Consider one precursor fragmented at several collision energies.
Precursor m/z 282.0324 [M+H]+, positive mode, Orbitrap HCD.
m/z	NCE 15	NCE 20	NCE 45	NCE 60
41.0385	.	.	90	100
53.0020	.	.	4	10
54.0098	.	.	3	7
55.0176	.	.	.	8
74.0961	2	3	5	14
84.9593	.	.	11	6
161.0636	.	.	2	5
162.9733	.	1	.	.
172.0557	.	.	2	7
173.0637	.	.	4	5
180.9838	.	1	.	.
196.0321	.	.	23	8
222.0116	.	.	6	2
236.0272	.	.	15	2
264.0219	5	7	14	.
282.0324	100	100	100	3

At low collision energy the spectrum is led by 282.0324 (C13H10ClFNO3+); at high energy, 41.0385 (C3H5+) takes over.
{"fragments": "264.0219 C13H8ClFNO2+, 236.0272 C12H8ClFNO+, 196.0321 C10H8ClFN+, 41.0385 C3H5+", "formula": "C13H9ClFNO3", "smiles": "O=C(O)c1cn(C2CC2)c2cc(Cl)c(F)cc2c1=O"}
